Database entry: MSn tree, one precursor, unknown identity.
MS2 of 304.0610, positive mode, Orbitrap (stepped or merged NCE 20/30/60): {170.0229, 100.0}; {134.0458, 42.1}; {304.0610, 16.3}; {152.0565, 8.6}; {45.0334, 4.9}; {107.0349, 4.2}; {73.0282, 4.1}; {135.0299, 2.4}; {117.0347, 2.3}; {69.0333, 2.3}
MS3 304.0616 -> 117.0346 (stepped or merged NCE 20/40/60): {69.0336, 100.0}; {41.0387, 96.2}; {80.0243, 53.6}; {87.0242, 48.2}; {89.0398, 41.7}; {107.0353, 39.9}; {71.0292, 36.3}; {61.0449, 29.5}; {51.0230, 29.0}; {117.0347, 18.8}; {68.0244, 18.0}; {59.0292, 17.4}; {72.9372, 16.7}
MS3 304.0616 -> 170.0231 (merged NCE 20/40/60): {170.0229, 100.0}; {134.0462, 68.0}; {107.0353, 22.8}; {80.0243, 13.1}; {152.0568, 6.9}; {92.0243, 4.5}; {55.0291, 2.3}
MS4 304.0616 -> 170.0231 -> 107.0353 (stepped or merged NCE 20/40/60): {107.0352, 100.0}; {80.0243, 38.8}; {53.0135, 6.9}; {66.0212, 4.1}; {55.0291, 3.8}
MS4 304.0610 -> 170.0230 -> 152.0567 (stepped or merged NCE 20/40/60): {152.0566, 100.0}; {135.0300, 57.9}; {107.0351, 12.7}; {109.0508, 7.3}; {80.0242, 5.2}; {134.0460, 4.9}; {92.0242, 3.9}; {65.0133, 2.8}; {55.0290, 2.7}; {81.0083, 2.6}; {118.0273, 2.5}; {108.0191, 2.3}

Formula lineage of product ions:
C10H12ClFN5O3+ -(C5H6ClN5O)-> C5H6FO2+
C10H12ClFN5O3+ -(C5H7FO3)-> C5H5ClN5+
{"adduct": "[M+H]+", "formula": "C10H11ClFN5O3", "smiles": "Nc1nc(Cl)nc2c1ncn2C1OC(CO)C(O)C1F", "name": "Clofarabine"}
